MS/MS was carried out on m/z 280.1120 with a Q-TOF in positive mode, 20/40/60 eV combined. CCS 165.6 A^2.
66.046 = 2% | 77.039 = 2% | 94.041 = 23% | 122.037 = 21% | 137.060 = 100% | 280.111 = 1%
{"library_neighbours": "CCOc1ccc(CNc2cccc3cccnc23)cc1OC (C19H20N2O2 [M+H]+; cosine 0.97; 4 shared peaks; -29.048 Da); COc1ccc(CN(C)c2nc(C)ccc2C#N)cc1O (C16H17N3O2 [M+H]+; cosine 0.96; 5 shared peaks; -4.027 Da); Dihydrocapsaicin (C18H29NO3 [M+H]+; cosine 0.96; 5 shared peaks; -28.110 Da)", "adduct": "[M+H]+", "candidate_formulas": "C13H17N3O2S (+2.1 ppm), C15H18ClNO2 (+7.6 ppm), C6H17F3N5O2P (-8.9 ppm); 23 CHNOPSFCl formulas within 10 ppm", "formula": "C13H17N3O2S", "fragments": "137.060 C8H9O2+", "smiles": "CCCc1nnc(NCc2ccc(OC)c(O)c2)s1"}
